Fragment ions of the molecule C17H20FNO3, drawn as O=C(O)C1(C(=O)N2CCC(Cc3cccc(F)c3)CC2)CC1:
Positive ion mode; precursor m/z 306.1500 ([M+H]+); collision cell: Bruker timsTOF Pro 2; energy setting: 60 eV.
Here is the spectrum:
83.0298=10
95.0132=12
109.0452=100
115.0547=12
133.0452=7
135.0609=21
147.0610=6
149.0769=4
